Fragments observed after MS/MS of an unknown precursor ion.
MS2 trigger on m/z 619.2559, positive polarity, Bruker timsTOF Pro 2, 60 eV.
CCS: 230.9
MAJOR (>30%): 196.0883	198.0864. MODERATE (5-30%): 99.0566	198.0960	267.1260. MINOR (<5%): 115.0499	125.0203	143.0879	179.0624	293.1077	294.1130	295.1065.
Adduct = [2M+H]+
Neutral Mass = 309.1244
Precursor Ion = C30H41Cl2N6O4+
Fragments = 267.1260 C14H20ClN2O+, 196.0883 C11H15ClN+, 99.0566 C4H7N2O+
Formula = C15H20ClN3O2
Rdbe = 7
Groups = amide, urea, benzene ring, piperidine, aryl chloride
Smiles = CC(NC(N)=O)C(=O)N1CCCCC1c1cccc(Cl)c1
